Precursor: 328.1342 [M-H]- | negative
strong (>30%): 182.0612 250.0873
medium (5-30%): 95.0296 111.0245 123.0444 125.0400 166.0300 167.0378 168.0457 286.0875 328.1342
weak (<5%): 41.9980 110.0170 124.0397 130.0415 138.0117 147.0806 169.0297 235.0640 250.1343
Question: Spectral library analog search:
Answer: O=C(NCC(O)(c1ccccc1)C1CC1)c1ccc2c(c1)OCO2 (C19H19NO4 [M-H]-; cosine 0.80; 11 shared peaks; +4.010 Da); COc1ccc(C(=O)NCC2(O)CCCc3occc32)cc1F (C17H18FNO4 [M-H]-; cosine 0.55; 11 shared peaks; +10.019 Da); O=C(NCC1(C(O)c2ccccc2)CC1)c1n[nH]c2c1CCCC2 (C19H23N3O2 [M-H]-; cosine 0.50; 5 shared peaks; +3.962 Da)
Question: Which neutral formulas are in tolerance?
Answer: C14H20F5NO2 (+0.2 ppm), C15H19N7S (-2.4 ppm), C19H20FNO3 (-3.8 ppm), C11H21F2N3O6 (+5.0 ppm); 25 CHNOPSFCl formulas within 5 ppm
Question: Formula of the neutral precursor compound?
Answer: C19H20FNO3
Question: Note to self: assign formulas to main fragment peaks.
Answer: 124.0397 C6H6NO2-; 95.0296 C6H4F-
Question: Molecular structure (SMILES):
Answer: COc1ccc(C(=O)NCC(O)(c2ccccc2)C2CC2)cc1F
Question: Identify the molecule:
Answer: N-(2-cyclopropyl-2-hydroxy-2-phenylethyl)-3-fluoro-4-methoxybenzamide
Question: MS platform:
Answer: Orbitrap ID-X
Question: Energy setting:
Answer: NCE 30
